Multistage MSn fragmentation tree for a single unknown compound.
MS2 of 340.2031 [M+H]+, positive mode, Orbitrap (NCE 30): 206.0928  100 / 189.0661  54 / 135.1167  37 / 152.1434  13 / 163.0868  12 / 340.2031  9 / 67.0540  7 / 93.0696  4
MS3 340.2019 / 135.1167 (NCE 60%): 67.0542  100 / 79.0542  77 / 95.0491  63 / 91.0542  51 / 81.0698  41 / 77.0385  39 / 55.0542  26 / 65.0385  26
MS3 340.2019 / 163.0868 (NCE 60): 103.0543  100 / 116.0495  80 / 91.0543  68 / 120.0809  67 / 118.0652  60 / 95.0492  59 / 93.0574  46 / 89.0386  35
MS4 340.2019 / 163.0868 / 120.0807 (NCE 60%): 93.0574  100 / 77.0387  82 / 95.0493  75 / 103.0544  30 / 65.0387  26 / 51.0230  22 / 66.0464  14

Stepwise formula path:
C20H26N3O2+, minus C10H11N3O2 gives C10H15+
C20H26N3O2+, minus C11H15NO gives C9H11N2O+, minus CHNO gives C8H10N+
1. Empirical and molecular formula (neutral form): C20H25N3O2
2. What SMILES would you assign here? C(=O)(Nc1ccc2c(c1)C(=O)NCC2)NC1CC2CC1C1CCCC21
